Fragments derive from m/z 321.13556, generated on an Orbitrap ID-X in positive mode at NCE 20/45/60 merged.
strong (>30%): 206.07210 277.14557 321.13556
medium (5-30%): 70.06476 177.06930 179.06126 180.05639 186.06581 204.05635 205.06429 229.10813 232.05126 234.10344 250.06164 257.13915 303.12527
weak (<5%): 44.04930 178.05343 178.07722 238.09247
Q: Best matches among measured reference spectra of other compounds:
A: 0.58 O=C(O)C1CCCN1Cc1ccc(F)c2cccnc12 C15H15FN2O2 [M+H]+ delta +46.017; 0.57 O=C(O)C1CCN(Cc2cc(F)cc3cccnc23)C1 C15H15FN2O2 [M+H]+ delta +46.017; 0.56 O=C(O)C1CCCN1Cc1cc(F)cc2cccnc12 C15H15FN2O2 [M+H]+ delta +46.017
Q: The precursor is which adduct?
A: [M+H]+
Q: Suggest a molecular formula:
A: C15H17FN4O3
Q: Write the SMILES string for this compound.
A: CCn1cc(C(=O)O)c(=O)c2cc(F)c(N3CCNCC3)nc21
Q: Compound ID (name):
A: enoxacin
